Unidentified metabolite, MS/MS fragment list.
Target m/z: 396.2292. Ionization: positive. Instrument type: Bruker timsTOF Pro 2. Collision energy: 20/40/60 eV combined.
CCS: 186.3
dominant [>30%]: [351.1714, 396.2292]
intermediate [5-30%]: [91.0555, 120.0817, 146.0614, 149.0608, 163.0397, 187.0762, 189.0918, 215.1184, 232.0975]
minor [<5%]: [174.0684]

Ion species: [M+H]+
Neutral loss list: C2H7N (dimethylamine or ethylamine) to 351.1714
Formula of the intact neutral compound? C23H29N3O3
Output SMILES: c12c(cccc1C1CCCN1C(=O)NCc1ccc(CN(C)C)cc1)OCCO2
